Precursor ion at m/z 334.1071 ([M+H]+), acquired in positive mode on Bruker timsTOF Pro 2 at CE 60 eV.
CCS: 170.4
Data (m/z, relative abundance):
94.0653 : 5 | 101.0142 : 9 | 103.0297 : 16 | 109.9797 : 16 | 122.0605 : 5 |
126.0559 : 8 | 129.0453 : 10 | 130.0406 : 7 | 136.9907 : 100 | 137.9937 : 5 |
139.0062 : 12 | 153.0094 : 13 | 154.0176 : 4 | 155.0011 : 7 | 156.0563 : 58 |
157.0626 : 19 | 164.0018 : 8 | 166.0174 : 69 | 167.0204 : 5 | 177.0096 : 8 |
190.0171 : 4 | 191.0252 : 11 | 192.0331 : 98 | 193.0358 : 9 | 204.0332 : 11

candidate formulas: C20H15NO4 (-0.9 ppm), C15H16ClN5O2 (+1.7 ppm), C8H18F3N7S2 (-5.7 ppm), C18H12FN5O (-8.3 ppm), C12H20ClN5O2S (-8.4 ppm); 74 CHNOPSFCl formulas within 10 ppm
formula: C15H16ClN5O2
precursor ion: C15H17ClN5O2+
fragments: 192.0331 C9H7ClN3+, 166.0174 C7H5ClN3+, 156.0563 C9H6N3+, 136.9907 C6H2ClN2+, 109.9797 C5HClN+
smiles: O=C(NC)C1CC(=O)N(C2CN(c3ncc(C#N)cc3Cl)C2)C1
name: 1-[1-(3-chloro-5-cyanopyridin-2-yl)azetidin-3-yl]-N-methyl-5-oxopyrrolidine-3-carboxamide
